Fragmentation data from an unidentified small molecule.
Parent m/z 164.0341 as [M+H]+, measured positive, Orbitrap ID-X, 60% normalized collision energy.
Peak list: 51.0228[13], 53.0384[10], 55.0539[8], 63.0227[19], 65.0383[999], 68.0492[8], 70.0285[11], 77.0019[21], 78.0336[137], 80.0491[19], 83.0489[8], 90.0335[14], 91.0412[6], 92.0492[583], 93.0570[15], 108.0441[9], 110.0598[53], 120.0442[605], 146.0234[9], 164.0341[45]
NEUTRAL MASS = 163.0269
PRECURSOR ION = C8H6NO3+
FRAGMENTS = 120.0442 C7H6NO+, 92.0492 C6H6N+
NEUTRAL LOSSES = CO2 (carbon dioxide) to 120.0442
FORMULA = C8H5NO3
RDBE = 7
GROUPS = carboxylic acid, pyridine, furan
SMILES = O=C(O)c1cc2cnccc2o1
